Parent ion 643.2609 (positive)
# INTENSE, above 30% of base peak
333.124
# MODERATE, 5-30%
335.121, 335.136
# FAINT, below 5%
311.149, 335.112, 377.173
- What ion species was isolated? [2M+Na]+
- what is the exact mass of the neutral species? 310.1351
- Identify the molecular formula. C15H22N2O3S
- Instrument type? Bruker timsTOF Pro 2
- CE: 20 eV
- CCS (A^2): 245.7
